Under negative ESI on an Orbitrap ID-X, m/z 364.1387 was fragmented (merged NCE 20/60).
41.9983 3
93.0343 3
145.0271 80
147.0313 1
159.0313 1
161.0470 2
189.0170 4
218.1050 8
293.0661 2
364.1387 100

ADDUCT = [M-H]-
CANDIDATE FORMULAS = C17H18F3N5O (-1.0 ppm), C14H27F4NOS2 (-2.9 ppm), C19H22ClF2N3 (-2.9 ppm), C13H27Cl2F2N3O2 (+3.1 ppm), C16H25F2NO4S (-3.4 ppm); 35 CHNOPSFCl formulas within 5 ppm
FORMULA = C17H18F3N5O
SMILES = CN1CCN(c2ncc(NC(=O)c3ccc(C(F)(F)F)cc3)cn2)CC1
